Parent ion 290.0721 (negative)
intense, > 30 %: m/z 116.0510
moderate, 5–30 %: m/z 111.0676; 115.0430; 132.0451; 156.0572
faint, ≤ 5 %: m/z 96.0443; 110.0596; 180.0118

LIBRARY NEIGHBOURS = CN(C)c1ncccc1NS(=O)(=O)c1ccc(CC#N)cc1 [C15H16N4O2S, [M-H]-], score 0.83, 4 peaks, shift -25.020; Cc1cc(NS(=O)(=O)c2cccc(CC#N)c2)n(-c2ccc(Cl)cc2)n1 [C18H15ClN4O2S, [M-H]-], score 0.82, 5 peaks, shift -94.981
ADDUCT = [M-H]-
CANDIDATE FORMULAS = C8H16ClF2N3O4 (-1.2 ppm), C12H13N5O2S (+1.3 ppm), C9H14FN5O3S (-2.6 ppm); 42 CHNOPSFCl formulas within 10 ppm
FORMULA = C12H13N5O2S
FRAGMENTS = 116.0510 C8H6N-, 115.0430 C8H5N-, 111.0676 C4H7N4-
SMILES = CCc1n[nH]c(NS(=O)(=O)c2cccc(CC#N)c2)n1
NAME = 3-(cyanomethyl)-N-(3-ethyl-1H-1,2,4-triazol-5-yl)benzene-1-sulfonamide
INSTRUMENT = Bruker timsTOF Pro 2
COLLISION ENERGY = 60 eV
CCS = 166.2
